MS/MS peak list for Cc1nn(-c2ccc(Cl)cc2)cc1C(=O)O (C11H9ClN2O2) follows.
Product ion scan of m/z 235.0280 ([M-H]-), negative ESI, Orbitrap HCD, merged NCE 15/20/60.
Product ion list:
>30% at m/z 191.0375 [C10H8ClN2-].
5-30% at m/z 114.0345 / 150.0111 / 235.0272 [C11H8ClN2O2-].
<5% at m/z 175.0064 [C9H4ClN2-].
